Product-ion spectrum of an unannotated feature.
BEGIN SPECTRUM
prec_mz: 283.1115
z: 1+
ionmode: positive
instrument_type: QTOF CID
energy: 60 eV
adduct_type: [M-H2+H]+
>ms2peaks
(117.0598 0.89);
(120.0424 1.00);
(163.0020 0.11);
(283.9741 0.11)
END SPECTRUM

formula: C13H20N2O3S
smiles: Cc1cc(C(=O)NCCS(C)(=O)=O)c(C)n1C1CC1
name: 1-cyclopropyl-N-(2-methanesulfonylethyl)-2,5-dimethyl-1H-pyrrole-3-carboxamide
